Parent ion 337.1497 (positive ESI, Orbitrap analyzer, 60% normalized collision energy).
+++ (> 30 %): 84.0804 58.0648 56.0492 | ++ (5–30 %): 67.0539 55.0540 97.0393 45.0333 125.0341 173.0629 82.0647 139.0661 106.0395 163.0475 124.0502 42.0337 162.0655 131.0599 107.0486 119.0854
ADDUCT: [M+H]+
NEUTRAL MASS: 336.1434
PRECURSOR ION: C15H21N4O5+
FRAGMENTS: 84.0804 C5H10N+; 67.0539 C5H7+; 58.0648 C3H8N+; 56.0492 C3H6N+; 55.0540 C4H7+
DIAGNOSTIC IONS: 84.0804 = tetrahydropyridinium (piperidine type)
FORMULA: C15H20N4O5
RDBE: 8
GROUPS: carboxylic acid; amide; methoxy; piperidine
SMILES: COCCC(=O)N1CCC(NC(=O)c2cnc(C(=O)O)cn2)CC1
